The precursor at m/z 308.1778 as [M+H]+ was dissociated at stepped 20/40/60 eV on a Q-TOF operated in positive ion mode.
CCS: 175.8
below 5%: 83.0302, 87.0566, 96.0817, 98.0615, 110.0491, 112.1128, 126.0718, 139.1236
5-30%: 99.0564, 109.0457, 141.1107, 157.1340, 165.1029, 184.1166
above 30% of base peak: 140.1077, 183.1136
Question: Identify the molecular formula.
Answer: C16H22FN3O2
Question: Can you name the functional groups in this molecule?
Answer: lactam; urea; benzene ring; aryl fluoride
Question: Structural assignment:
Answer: O=C(NCCN1CCCCCC1=O)NCc1ccc(F)cc1
